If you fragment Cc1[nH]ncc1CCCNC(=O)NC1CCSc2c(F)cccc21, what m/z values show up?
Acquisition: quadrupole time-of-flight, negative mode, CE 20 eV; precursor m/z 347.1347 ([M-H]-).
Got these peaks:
347.135; 27 C17H20FN4OS-,
319.104; 6 C15H16FN4OS-,
208.024; 4 C10H7FNOS-,
182.045; 100 C9H9FNS-,
154.013; 13 C7H5FNS-,
138.104; 3,
127.001; 3 C6H4FS-
